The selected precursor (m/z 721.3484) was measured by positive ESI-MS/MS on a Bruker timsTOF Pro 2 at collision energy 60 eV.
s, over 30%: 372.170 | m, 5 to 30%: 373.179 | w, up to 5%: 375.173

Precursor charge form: [2M+Na]+
Neutral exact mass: 349.1802
From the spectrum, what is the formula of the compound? C18H24FN3O3
Double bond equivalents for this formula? 8
